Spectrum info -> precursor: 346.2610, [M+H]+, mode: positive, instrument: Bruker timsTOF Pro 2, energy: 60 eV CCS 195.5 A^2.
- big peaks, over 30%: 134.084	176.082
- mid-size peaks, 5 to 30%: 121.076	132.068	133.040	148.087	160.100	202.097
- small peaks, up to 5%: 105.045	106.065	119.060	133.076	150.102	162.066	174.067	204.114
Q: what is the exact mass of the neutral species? 345.2529. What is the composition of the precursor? C19H32N5O+. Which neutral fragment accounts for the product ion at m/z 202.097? C8H20N2. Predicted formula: C19H31N5O. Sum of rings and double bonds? 7. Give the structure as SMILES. C1CN(c2cc(CNC(=O)NCCC3CCC3)ccn2)CCN1CC. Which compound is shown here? 3-(2-cyclobutylethyl)-1-{[2-(4-ethylpiperazin-1-yl)pyridin-4-yl]methyl}urea.
